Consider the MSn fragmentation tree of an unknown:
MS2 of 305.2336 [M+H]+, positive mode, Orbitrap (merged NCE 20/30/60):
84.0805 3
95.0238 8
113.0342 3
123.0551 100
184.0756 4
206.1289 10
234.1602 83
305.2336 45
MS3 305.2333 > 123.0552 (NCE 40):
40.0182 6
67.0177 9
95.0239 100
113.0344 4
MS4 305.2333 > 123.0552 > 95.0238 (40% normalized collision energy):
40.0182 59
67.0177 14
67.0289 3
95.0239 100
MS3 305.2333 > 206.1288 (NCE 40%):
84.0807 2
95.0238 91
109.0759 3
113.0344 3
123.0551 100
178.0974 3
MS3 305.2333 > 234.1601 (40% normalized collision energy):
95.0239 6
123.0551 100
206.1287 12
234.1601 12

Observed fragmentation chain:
C17H29N4O+ -(C11H22N2)-> C6H7N2O+ -(C2H4)-> C4H3N2O+
C17H29N4O+ -(C6H13N)-> C11H16N3O+
C17H29N4O+ -(C4H9N)-> C13H20N3O+
Composition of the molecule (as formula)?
C17H28N4O
Can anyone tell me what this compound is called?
1-(1-ETHYL-1H-PYRAZOLE-5-CARBONYL)-2-[2-(PYRROLIDIN-1-YL)ETHYL]PIPERIDINE
Structure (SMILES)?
CCn1nccc1C(=O)N1CCCCC1CCN1CCCC1
